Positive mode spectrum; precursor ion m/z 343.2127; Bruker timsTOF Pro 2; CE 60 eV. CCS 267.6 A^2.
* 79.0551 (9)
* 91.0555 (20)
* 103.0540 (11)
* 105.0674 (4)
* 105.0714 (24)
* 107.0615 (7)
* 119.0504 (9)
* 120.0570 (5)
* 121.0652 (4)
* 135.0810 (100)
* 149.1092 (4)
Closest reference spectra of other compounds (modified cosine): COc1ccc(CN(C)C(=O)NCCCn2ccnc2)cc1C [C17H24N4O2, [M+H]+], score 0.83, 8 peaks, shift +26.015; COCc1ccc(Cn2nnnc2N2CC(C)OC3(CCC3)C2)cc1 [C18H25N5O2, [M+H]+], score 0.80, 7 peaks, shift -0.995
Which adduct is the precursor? [M+H]+
Candidate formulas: C19H26N4O2 (-0.4 ppm), C16H32F2O3S (+4.1 ppm), C17H31N2O3P (-5.3 ppm); 32 CHNOPSFCl formulas within 10 ppm
Neutral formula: C19H26N4O2
Which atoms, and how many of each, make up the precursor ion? C19H27N4O2+
Suggested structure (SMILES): c1(OC)ccc(CNC(=O)N2CCC(Cc3cnn(C)c3)C2)cc1C
Name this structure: N-[(4-methoxy-3-methylphenyl)methyl]-3-[(1-methyl-1H-pyrazol-4-yl)methyl]pyrrolidine-1-carboxamide
